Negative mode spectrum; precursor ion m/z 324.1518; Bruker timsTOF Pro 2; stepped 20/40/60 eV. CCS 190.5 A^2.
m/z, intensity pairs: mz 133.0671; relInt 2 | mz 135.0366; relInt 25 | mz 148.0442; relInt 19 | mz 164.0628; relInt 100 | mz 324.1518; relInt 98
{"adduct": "[M-H]-", "formula": "C19H20FN3O", "fragments": "164.0628 C8H7FN3-, 148.0442 C8H5FN2-, 135.0366 C7H4FN2-", "smiles": "CCCC(C(=O)NCc1nc2cc(F)ccc2[nH]1)c1ccccc1"}
